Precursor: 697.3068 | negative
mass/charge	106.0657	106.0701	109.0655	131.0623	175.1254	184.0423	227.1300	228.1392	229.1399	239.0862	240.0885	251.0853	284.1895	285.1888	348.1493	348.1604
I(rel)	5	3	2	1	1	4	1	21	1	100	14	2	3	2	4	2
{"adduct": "[2M-H]-", "formula": "C16H23N5O2S", "fragments": "239.0862 C11H15N2O2S-", "smiles": "CCc1nc(CNc2ccc(C)c(S(=O)(=O)NC3CC3)c2C)n[nH]1", "instrument": "Bruker timsTOF Pro 2", "collision_energy": "60 eV", "ccs": "248.7"}
